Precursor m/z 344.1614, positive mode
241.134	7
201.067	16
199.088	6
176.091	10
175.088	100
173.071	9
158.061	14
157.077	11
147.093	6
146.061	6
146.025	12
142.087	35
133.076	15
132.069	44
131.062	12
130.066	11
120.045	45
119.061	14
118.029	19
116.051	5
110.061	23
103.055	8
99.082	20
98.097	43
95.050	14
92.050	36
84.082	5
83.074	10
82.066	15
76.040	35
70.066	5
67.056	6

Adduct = [M+H]+
Formula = C18H21N3O4
Fragments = 175.088 C10H11N2O+; 132.069 C8H8N2+; 120.045 C7H6NO+; 98.097 C6H12N+; 92.050 C6H6N+
Rdbe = 10
Smiles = COC(=O)NC1(C(=O)Nc2cccc(-c3ncc(C)o3)c2)CCCC1
Instrument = Bruker timsTOF Pro 2
Collision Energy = 60 eV
Ccs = 189.9
